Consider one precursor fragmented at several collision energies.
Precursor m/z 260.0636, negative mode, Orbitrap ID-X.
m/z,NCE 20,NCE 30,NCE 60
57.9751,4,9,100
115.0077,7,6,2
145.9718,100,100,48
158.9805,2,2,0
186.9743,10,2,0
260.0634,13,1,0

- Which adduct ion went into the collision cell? [M-H]-
- Peak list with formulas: 186.9743 C4H3N4OS2-, 145.9718 C2H2N4S2-
- Empirical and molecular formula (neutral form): C8H15N5OS2
- Compound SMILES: CCN(CC)C(=O)CSc1n[nH]c(=S)n1N
